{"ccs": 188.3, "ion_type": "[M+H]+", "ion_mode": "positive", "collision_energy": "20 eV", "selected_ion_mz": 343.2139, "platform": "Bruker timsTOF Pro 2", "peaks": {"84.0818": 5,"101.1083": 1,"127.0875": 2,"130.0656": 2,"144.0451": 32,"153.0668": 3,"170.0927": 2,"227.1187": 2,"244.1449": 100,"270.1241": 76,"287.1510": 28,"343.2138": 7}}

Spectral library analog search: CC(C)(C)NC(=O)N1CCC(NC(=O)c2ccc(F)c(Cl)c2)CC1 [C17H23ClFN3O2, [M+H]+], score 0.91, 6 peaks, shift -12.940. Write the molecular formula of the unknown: C19H26N4O2. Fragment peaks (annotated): 287.1510 C15H19N4O2+; 270.1241 C15H16N3O2+; 244.1449 C14H18N3O+; 144.0451 C9H6NO+; 84.0818 C5H10N+. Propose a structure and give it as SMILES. CC(C)(C)NC(=O)N1CCC(NC(=O)c2cc3ccccc3[nH]2)CC1.
